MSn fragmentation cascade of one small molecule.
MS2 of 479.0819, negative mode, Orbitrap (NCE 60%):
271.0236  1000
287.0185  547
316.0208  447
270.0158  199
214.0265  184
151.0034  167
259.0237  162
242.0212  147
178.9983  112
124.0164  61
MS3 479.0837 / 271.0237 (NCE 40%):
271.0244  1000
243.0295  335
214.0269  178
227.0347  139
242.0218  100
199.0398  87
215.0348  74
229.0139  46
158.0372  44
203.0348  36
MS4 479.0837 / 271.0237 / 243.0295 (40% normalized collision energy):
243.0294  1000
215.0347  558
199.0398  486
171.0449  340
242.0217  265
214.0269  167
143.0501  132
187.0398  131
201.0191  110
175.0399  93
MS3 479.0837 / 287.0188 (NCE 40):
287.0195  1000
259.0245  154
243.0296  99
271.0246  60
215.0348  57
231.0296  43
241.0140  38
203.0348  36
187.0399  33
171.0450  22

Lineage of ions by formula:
C21H19O13-, minus C7H12O7 gives C14H7O6-, minus CO gives C13H7O5-
C21H19O13-, minus C7H12O6 gives C14H7O7-
ADDUCT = [M-H]-
FORMULA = C21H20O13
CLASS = Flavonoid glycosides
NP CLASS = Shikimates and Phenylpropanoids > Flavonoids > Flavonols
SMILES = O=c1c(OC2OC(CO)C(O)C(O)C2O)c(-c2cc(O)c(O)c(O)c2)oc2cc(O)cc(O)c12
NAME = myricetin-3-O-hexoside
